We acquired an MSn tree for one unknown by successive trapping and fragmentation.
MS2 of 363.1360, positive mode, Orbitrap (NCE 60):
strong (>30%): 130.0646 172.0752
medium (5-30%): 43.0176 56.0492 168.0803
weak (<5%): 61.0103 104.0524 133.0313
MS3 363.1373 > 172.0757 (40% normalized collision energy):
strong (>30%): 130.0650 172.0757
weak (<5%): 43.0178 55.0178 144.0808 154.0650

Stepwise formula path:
C18H23N2O4S+ -(C7H13NO3S)-> C11H10NO+
Adduct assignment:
[M+H]+
Best-fit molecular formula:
C18H22N2O4S
Suggested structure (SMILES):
CSCCC(NC(=O)CCn1cc(C(C)=O)c2ccccc21)C(=O)O
